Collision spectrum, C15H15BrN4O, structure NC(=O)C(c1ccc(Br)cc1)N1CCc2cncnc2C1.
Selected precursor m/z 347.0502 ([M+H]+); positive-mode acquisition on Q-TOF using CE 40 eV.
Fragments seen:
moz = [120.0557, 133.0526, 134.0718, 135.0794, 156.9641, 183.9759, 302.0286]
h = [55, 999, 366, 967, 46, 389, 174]
label = ["C6H6N3+", "C6H5N4+", "C7H8N3+", "", "C6H6Br+", "C7H7BrN+", "C14H13BrN3+"]
CCS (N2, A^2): 173.5
